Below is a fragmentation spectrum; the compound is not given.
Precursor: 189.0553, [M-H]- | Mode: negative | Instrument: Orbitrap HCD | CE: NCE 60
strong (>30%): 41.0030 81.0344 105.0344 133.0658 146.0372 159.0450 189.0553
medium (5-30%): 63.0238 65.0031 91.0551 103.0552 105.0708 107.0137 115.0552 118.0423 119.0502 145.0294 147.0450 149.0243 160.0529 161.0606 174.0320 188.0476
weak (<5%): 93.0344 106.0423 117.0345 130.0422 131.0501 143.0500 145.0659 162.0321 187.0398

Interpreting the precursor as [M-H]- gives M = 189.0553 + 1.0073, i.e. 190.0626 Da.
Even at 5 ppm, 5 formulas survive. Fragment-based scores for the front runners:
C9H12F2S -1.1 ppm, 14%
C11H10O3 -2.2 ppm, 100%
C6H11ClN4O +2.3 ppm, 23%
C5H11N4O2P +3.2 ppm, 72%
C6H10F4O2 +4.7 ppm, 0%
m/z 133.0658 cannot arise from C5H11N4O2P, but from C11H10O3 it is readily C9H9O-.
The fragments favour C11H10O3 (-2.2 ppm; RDBE 7).
Key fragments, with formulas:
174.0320 C10H6O3-, loss of a methyl radical (CH3)
159.0450 C10H7O2-, loss of formaldehyde (CH2O)
147.0450 C9H7O2-, loss of C2H2O
146.0372 C9H6O2-, loss of C2H3O
145.0294 C9H5O2-, loss of C2H4O
133.0658 C9H9O-, loss of C2O2
118.0423 C8H6O-, loss of C3H3O2
Record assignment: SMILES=Cc1cc2c(C)cc(O)cc2c(=O)o1; formula=C11H10O3
